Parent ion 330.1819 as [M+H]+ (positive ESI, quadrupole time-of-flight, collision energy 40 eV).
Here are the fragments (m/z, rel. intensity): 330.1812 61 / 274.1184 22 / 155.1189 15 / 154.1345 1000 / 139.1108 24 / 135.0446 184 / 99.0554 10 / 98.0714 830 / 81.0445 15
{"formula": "C18H23N3O3", "smiles": "Cn1nc(C(C)(C)C)cc1NC(=O)CCc1ccc2c(c1)OCO2"}
